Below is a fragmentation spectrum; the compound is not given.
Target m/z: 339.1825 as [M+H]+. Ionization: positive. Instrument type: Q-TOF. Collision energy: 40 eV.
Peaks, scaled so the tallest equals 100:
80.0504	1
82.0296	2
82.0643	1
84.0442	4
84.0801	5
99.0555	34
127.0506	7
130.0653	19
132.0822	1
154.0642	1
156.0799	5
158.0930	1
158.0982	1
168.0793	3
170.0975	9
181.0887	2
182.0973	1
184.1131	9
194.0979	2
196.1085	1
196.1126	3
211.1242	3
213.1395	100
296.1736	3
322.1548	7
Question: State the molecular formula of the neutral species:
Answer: C19H22N4O2
Question: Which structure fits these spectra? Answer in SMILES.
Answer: NC(=O)NC1(C(=O)N2CCC(c3ccnc4ccccc34)CC2)CC1
Question: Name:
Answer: {1-[4-(quinolin-4-yl)piperidine-1-carbonyl]cyclopropyl}urea
